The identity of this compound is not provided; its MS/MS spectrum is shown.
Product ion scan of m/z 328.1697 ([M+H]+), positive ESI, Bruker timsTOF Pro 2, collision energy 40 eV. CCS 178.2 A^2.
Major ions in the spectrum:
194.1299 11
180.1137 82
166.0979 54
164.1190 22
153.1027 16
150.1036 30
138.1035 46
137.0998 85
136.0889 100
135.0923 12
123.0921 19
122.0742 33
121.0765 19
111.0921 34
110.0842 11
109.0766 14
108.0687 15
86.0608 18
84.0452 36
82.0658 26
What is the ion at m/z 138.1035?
C7H12N3+
Anyone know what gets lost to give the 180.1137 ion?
C6H12O2S
Neutral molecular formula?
C15H25N3O3S
List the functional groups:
sulfonamide, morpholine, pyrazole
What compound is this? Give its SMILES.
Cc1nn(C)c(C)c1C1COCCN1S(=O)(=O)CCC1CC1
